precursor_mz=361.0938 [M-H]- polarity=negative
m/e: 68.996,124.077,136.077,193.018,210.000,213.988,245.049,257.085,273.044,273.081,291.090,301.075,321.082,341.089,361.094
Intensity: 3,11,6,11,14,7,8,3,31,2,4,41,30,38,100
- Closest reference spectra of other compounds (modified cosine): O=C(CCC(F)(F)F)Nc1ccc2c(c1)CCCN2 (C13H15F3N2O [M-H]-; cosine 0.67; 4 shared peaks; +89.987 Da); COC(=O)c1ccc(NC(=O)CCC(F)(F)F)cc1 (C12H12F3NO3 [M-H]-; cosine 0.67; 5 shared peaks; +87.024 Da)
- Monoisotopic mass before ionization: 362.1009
- Which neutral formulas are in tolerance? C11H24ClN2O7P (+0.3 ppm), C16H18ClF3N2O2 (+0.5 ppm), C17H16F2N4OS (-0.6 ppm), C13H22Cl2F2N2O3 (+9.7 ppm); 119 CHNOPSFCl formulas within 10 ppm
- Elemental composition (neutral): C16H18ClF3N2O2
- Output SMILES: O=C(NC(c1ccc(Cl)cc1)C(F)(F)F)N1CCC2CCC(O)C21
- Instrument: Bruker timsTOF Pro 2
- Energy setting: 20/40/60 eV combined
- CCS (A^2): 179.6
